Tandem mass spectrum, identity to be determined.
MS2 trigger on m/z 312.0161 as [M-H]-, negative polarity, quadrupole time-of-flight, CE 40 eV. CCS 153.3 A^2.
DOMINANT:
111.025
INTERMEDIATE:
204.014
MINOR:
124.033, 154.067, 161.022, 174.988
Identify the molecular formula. C10H10F3NO5S
Library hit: 2-[N-methyl-2-(difluoromethoxy)-5-fluorobenzenesulfonamido]acetic acid
Structure, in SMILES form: CN(CC(=O)O)S(=O)(=O)c1cc(F)ccc1OC(F)F
